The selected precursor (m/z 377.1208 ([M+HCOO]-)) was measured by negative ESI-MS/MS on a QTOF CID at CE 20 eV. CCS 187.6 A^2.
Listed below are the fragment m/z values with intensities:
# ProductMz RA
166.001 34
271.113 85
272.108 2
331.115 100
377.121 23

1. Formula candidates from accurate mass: C10H20F3N4O3P (+0.3 ppm), C14H24N2O3S2 (-0.7 ppm), C9H16F4N6O3 (+1.8 ppm), C14H27ClF2S2 (+4.6 ppm); 69 CHNOPSFCl formulas within 10 ppm
2. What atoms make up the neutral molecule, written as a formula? C14H24N2O3S2
3. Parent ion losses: CH2O2 (formic acid from the adduct) to 331.115
4. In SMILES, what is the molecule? O=C(NCCS(=O)(=O)N1CCSCC1)C1CC2CCC1C2
